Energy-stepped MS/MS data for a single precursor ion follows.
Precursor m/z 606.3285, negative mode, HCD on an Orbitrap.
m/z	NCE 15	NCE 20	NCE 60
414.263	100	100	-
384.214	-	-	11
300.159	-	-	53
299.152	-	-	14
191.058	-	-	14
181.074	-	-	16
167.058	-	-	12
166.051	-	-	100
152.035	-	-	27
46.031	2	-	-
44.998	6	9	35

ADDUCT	[M+HCOO]-
FRAGMENTS	300.159 C18H22NO3-, 299.152 C18H21NO3-, 191.058 C10H9NO3-, 181.074 C9H11NO3-, 167.058 C8H9NO3-, 166.051 C8H8NO3-, 44.998 CHO2-
FORMULA	C31H47NO8
NAME	3'-Deoxytalopiericidin A1
SMILES	CC(C=C(C)C=CCC(C)=CCc1nc(OC)c(OC)c(OC2OC(C)C(O)C(O)C2O)c1C)C(O)C(C)=CC
